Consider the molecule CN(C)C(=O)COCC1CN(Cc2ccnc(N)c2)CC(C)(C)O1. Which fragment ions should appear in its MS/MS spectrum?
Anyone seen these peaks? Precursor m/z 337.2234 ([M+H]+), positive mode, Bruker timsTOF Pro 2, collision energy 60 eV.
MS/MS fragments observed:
medium: 86.061 [C4H8NO+] 95.062 [C5H7N2+] 104.071 [C4H10NO2+] 121.077 [C7H9N2+] 146.084 [C9H10N2+] 147.088 200.119 [C12H14N3+]
strong: 80.050 [C5H6N+] 84.082 [C5H10N+] 107.061 [C6H7N2+] 145.077 [C9H9N2+]
CCS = 177.1
